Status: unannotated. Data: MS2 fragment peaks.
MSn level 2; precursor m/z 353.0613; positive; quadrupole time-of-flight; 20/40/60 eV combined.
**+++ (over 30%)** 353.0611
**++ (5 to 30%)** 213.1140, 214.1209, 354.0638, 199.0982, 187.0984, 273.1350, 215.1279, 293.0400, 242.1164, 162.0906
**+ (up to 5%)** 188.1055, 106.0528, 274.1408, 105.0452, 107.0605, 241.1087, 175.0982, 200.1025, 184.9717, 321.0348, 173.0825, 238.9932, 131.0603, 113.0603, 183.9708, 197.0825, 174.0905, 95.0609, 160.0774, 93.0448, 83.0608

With [M+H]+ as the ion type, we get M = 353.0613 - 1.0073 = 352.0540.
Elemental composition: C14H17BrN4O2, +1.5 ppm, RDBE 8.
Fragment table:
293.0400 C12H14BrN4+, loss of C2H4O2
273.1350 C14H17N4O2+, loss of hydrogen bromide (BrH)
213.1140 C12H13N4+, loss of C2H5BrO2
199.0982 C11H11N4+, loss of C3H7BrO2
187.0984 C10H11N4+, loss of C4H7BrO2
The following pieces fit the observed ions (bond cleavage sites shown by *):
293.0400 *C1CCc2nnc(-c3cc(Br)cn3C)n2CC1
273.1350 *c1cc(-c2nnc3n2CCC(C(=O)OC)CC3)n(C)c1
213.1140 *c1cc(-c2nnc3n2CCC(*)CC3)n(C)c1
The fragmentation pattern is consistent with COC(=O)C1CCc2nnc(-c3cc(Br)cn3C)n2CC1, formula C14H17BrN4O2.
